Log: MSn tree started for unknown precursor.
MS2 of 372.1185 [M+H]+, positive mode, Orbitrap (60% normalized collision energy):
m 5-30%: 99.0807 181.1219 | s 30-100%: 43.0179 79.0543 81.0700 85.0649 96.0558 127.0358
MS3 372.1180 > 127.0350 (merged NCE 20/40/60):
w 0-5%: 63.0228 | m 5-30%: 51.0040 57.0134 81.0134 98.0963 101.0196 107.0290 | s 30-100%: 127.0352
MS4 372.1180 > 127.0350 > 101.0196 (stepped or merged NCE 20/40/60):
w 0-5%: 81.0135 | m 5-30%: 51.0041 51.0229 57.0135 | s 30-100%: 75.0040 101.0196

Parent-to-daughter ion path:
C16H20F2N3O3S+ -(C9H15N3O3S)-> C7H5F2+ -(C2H2)-> C5H3F2+
Q: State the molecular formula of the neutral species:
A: C16H19F2N3O3S
Q: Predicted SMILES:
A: O=S(=O)(Cc1cc(F)ccc1F)Nc1cnn(CC2CCCCO2)c1
